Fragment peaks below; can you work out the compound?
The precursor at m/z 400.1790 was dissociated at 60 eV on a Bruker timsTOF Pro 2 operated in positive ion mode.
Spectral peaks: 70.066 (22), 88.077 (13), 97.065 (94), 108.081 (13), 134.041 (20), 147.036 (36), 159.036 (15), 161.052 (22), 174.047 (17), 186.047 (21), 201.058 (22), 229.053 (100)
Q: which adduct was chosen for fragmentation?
[M+H]+
What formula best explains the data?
C20H22FN5O3
Give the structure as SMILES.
CC1CN(C(=O)Nc2ccn(-c3ccc(C#N)cc3F)n2)CC2(CCOC2C)O1
Name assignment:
N-[1-(4-cyano-2-fluorophenyl)-1H-pyrazol-3-yl]-1,7-dimethyl-2,6-dioxa-9-azaspiro[4.5]decane-9-carboxamide
